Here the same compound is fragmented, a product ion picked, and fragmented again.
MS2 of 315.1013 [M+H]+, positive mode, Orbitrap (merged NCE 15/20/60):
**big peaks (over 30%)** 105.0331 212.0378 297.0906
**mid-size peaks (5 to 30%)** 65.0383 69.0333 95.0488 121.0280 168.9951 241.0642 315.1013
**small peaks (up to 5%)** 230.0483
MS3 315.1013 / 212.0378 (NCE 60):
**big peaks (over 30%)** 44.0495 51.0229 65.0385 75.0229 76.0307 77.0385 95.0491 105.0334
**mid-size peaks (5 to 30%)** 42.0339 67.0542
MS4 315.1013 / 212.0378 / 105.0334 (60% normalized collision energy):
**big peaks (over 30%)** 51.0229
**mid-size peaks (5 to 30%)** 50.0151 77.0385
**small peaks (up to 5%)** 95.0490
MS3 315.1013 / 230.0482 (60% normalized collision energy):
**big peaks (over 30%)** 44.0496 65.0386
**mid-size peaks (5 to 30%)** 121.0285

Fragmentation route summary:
C13H19N2O5S+, minus C4H9NO2 gives C9H10NO3S+, minus C2H5NO2S gives C7H5O+
C13H19N2O5S+, minus C4H7NO gives C9H12NO4S+
- Assigned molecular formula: C13H18N2O5S
- Which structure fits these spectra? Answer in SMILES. S(=O)(=O)(c1cccc(C(=O)NCC(C)C(=O)O)c1)N(C)C
